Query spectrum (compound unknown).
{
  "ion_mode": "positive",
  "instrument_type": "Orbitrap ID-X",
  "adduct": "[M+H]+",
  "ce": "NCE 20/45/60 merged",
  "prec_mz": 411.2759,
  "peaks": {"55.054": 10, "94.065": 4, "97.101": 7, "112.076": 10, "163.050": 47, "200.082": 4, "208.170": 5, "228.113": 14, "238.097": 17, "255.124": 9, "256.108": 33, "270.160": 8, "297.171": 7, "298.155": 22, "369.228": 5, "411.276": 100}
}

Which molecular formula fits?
C24H34N4O2
Groups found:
amide, benzene ring, piperidine
Inferred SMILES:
CCCOc1nc2ccccc2nc1N1CCCC(C(=O)NC2CCCCC2C)C1
